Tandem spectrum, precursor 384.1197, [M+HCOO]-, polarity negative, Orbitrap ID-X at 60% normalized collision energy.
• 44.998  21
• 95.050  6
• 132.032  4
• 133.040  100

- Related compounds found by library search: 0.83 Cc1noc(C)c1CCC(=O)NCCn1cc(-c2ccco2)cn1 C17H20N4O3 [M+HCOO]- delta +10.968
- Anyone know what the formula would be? C18H17N3O4
- Compound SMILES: COC(=O)c1ccc(C(=O)NCCn2cc(-c3ccco3)cn2)cc1
